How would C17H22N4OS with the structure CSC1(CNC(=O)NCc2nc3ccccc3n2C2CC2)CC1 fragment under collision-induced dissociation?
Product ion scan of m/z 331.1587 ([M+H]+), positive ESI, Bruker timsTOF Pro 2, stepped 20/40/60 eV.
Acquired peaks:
131.0624  73; 143.0609  62; 156.0691  225; 169.0769  131; 171.0927  901; 188.1190  359; 214.0988  1000; 331.1596  171
CCS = 181.0
